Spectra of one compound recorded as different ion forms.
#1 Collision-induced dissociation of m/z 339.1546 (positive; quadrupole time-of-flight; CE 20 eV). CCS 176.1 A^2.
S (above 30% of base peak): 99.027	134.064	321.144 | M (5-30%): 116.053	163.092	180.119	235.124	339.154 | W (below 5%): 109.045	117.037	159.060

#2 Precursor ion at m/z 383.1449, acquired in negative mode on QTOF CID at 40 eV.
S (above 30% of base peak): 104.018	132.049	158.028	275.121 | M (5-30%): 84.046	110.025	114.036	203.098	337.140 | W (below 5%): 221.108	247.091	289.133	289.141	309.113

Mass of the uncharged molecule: 338.1473 from 339.1546 as [M+H]+; 338.1467 from 383.1449 as [M+HCOO]-.
- Which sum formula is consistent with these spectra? C17H23FN2O2S
- Determine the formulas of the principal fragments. from the [M+HCOO]- precursor, 275.121 C15H16FN2O2-; 158.028 C6H8NO2S-; 132.049 C5H10NOS-; 104.018 C3H6NOS-; 84.046 C4H6NO-
- Structure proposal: O=C(NCC1(O)CCSC1)NCC1(c2ccc(F)cc2)CCC1
- So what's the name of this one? 3-{[1-(4-fluorophenyl)cyclobutyl]methyl}-1-[(3-hydroxythiolan-3-yl)methyl]urea
